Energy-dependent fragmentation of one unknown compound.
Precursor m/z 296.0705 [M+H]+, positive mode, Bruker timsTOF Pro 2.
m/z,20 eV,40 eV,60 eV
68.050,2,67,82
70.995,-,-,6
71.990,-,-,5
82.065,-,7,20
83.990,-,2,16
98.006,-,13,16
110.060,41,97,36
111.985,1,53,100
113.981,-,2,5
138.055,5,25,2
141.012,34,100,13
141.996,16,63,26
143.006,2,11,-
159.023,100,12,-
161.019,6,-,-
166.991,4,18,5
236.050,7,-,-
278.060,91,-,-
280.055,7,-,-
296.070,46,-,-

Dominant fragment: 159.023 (C5H7N2O2S+) at low energy, 111.985 (C4H2NOS+) at high energy.
Identify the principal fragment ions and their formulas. 278.060 C12H12N3O3S+; 166.991 C6H3N2O2S+; 159.023 C5H7N2O2S+; 141.996 C5H4NO2S+; 141.012 C5H5N2OS+; 138.055 C7H8NO2+; 111.985 C4H2NOS+; 110.060 C6H8NO+. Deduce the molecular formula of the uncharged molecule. C12H13N3O4S. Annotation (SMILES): Cc1noc(C)c1CC(=O)NCc1nc(C(=O)O)cs1.
